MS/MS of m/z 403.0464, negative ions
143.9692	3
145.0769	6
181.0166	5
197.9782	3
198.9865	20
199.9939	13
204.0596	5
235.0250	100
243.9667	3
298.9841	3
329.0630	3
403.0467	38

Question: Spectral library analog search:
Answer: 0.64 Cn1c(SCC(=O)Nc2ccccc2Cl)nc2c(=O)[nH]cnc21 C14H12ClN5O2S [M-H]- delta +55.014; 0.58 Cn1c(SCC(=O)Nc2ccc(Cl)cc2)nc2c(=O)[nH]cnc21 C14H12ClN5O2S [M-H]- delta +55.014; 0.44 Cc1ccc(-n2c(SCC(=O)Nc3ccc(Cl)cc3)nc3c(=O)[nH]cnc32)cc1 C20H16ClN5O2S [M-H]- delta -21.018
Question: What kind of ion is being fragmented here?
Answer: [M-H]-
Question: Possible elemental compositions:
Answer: C15H12N6O6S (-0.6 ppm), C12H16ClF3N4O4S (+1.0 ppm), C18H17ClN4OS2 (+1.1 ppm), C10H9F5N6O6 (+8.2 ppm); 258 CHNOPSFCl formulas within 10 ppm
Question: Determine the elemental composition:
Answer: C18H17ClN4OS2
Question: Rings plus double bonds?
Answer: 12
Question: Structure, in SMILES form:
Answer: n1nc(SCC(=O)Nc2ccccc2Cl)sc1NCCc1ccccc1
Question: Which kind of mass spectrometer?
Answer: Bruker timsTOF Pro 2
Question: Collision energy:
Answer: 20 eV
Question: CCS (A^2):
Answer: 197.9
